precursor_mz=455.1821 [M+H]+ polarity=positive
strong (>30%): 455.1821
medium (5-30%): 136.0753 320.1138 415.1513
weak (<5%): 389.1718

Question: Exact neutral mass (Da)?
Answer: 454.1753
Question: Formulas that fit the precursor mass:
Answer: C17H31F5N2O2S2 (+0.2 ppm), C25H22N6O3 (-1.1 ppm), C22H34ClF3S2 (+1.3 ppm), C22H31FN2O3S2 (-2.6 ppm), C13H25F2N10O4P (-3.9 ppm); 121 CHNOPSFCl formulas within 5 ppm
Question: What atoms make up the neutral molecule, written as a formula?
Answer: C25H22N6O3
Question: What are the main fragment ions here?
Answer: 415.1513 C22H19N6O3+, 320.1138 C17H14N5O2+, 136.0753 C8H10NO+
Question: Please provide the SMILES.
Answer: CC#CC(=O)N1CCC(n2c(=O)n(-c3ccc(Oc4ccccc4)cc3)c3c(N)ncnc32)C1
Question: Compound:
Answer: Tirabrutinib
Question: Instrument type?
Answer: Orbitrap ID-X
Question: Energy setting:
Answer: NCE 20
